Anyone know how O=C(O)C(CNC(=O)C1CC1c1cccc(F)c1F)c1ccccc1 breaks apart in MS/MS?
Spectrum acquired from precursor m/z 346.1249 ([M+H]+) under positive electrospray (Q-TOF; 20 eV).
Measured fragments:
103.0533, 2
120.0815, 22
131.0494, 3
148.0766, 14
153.0510, 3
166.0863, 3
181.0469, 100
210.0730, 14
300.1203, 77
328.1152, 50
346.1247, 5
